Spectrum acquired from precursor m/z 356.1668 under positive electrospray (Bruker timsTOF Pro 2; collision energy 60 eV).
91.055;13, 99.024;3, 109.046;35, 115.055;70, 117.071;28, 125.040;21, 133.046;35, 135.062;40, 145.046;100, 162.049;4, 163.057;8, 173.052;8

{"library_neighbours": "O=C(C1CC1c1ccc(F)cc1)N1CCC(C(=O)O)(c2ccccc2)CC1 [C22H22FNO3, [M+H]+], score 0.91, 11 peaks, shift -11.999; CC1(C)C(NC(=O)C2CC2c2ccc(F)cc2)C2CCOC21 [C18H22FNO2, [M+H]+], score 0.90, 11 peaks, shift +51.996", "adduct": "[M+H]+", "neutral_mass": "355.1584", "candidate_formulas": "C16H25F4NOS (+0.6 ppm), C21H22FNO3 (+3.2 ppm), C17H21N7S (+4.5 ppm), C10H22FN7O6 (-5.7 ppm), C18H24ClF2N3 (-8.9 ppm); 52 CHNOPSFCl formulas within 10 ppm", "formula": "C21H22FNO3", "fragments": "145.046 C10H6F+; 135.062 C9H8F+; 109.046 C7H6F+", "diagnostic_ions": "109.046 = fluorobenzyl", "smiles": "O=C(O)CCC(Cc1ccccc1)NC(=O)C1CC1c1cccc(F)c1"}
